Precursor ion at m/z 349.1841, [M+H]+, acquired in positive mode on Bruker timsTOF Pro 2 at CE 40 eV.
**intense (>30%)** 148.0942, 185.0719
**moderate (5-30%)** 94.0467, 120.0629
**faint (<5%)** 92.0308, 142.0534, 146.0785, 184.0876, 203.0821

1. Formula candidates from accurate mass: C13H28N6OS2 (+0.6 ppm), C18H22F2N4O (+1.9 ppm), C8H20F4N10O (+3.0 ppm), C10H26F2N6O3S (+3.8 ppm), C18H25FN4S (-4.5 ppm); 45 CHNOPSFCl formulas within 10 ppm
2. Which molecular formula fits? C18H22F2N4O
3. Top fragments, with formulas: 185.0719 C11H9N2O+; 148.0942 C7H12F2N+; 120.0629 C5H8F2N+
4. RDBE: 9
5. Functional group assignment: amide; tertiary amine; benzene ring; piperidine; pyrazole
6. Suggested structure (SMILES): Cc1cc(C(=O)NC2CCN(CC(F)F)CC2)nn1-c1ccccc1
